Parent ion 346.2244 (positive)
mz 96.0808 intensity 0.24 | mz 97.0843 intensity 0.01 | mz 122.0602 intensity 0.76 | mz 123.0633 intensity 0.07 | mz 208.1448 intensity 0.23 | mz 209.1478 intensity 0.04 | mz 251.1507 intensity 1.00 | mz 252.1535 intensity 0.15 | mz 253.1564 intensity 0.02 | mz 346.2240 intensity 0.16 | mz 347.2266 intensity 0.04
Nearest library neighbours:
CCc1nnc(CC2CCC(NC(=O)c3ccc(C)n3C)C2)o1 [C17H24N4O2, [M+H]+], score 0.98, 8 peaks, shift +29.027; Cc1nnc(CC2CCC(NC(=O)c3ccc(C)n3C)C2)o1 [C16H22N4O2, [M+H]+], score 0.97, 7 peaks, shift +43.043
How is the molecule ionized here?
[M+H]+
Neutral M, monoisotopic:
345.2165
Assigned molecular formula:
C18H27N5O2
PRECURSOR_FORMULA:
C18H28N5O2+
Which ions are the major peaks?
251.1507 C12H19N4O2+; 208.1448 C11H18N3O+; 122.0602 C7H8NO+; 96.0808 C6H10N+
Annotation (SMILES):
Cc1ccn(C)c1C(=O)NC1CCCCC1Cc1nn(C)c(=O)n1C
Instrument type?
Bruker timsTOF Pro 2
Energy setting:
20 eV
Collision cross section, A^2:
185.0
